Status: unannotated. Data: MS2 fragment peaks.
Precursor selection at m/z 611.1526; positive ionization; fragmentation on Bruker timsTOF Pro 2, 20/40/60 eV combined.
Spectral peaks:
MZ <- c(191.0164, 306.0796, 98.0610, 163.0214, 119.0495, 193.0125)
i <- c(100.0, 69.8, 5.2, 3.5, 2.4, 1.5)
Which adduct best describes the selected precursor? [2M+H]+. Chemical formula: C15H15NO4S. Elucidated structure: Cc1ccc(-c2ccc(C(=O)OCC3CCC(=O)N3)s2)o1.
